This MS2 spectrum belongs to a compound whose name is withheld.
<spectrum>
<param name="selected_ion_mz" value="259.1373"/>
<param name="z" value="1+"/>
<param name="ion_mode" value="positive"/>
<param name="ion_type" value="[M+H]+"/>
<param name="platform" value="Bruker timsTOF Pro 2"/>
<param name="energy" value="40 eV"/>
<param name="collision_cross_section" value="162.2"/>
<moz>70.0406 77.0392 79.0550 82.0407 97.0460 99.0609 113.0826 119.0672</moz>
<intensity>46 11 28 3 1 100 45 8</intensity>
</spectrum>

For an [M+H]+ ion, the uncharged species has mass 259.1373 - 1.0073 = 258.1300 Da.
10 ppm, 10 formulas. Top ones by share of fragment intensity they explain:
C11H16F2N4O +3.1 ppm, 100%
C11H19FN4S -5.5 ppm, 97%
C14H15FN4 +7.5 ppm, 97%
m/z 119.0672 -> C6H9F2+ (from C11H16F2N4O); no match within C14H15FN4.
C11H16F2N4O accounts for the largest share of fragment intensity and is selected (+3.1 ppm, RDBE 5).
How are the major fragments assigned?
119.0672 C6H9F2+, loss of C5H8N4O
113.0826 C4H9N4+, loss of C7H8F2O
99.0609 C6H8F+, loss of C5H9FN4O
70.0406 C2H4N3+, loss of C9H13F2NO
Bond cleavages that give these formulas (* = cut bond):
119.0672 *C1CCC(F)(F)CC1
113.0826 *N(C)Cc1ncn[nH]1
70.0406 *c1ncn[nH]1
Everything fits CN(Cc1ncn[nH]1)C(=O)C1CCC(F)(F)CC1, a C11H16F2N4O molecule.
